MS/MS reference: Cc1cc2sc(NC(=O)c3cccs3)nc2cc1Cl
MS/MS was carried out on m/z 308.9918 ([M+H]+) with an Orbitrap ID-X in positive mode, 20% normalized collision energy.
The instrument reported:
110.9897 100 C5H3OS+
170.9552 5
230.9590 5
241.0430 6
290.9809 2 C13H8ClN2S2+
308.9919 69 C13H10ClN2OS2+
